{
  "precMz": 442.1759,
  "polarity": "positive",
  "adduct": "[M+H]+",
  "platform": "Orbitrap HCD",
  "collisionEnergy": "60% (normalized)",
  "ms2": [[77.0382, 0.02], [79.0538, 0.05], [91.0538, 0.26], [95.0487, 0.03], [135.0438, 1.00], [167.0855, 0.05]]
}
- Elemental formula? C26H23N3O4
- Suggested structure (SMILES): c1cc(CNC(=O)c2cn(Cc3ccccc3)nc2OCc2ccccc2)cc2c1OCO2
